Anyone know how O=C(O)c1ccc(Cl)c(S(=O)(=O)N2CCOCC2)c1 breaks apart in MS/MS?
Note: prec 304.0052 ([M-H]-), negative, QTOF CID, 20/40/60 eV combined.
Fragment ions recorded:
# Product m/z;abundance %;assignment
63.9628;12;O2S-
64.9703;10;HO2S-
125.9876;7;
150.0233;100;C4H8NO3S-
173.9548;13;C6H3ClO2S-
260.0159;85;C10H11ClNO3S-
304.0062;23;C11H11ClNO5S-
CCS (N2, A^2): 165.1
